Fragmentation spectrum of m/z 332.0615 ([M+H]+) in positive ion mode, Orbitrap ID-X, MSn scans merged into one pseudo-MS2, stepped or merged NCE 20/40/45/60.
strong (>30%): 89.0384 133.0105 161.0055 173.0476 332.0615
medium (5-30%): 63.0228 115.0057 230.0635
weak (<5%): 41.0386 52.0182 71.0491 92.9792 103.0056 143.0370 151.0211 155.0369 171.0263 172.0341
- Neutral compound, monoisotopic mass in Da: 331.0546
- Looking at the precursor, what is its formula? C16H15ClN3OS+
- Peak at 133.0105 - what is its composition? C8H5S+
- Which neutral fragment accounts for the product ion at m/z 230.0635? C3H3ClN2
- MolecularFormula: C16H14ClN3OS
- Note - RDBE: 11
- Best-matching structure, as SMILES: O=C(c1cc2ccccc2s1)N1CC(Cn2cc(Cl)cn2)C1
